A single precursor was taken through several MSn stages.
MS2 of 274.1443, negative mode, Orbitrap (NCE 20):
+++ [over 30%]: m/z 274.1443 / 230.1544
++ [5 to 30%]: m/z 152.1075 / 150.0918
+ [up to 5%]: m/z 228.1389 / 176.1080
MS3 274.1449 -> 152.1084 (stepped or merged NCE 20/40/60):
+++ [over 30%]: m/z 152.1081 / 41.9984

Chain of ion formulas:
C16H20NO3- -(C7H6O2)-> C9H14NO-
1. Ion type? [M-H]-
2. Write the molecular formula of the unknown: C16H21NO3
3. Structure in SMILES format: O=C(O)C1CC=CC(NC(=O)C2CC3C=CC2CC3)C1
